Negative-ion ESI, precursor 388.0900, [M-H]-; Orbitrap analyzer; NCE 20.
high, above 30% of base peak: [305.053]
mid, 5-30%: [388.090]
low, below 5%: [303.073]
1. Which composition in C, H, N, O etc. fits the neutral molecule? C19H14F3N3O3
2. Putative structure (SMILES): Cc1cc(C(=O)Nc2cccc(C(=O)Nc3cccc(C(F)(F)F)c3)c2)on1
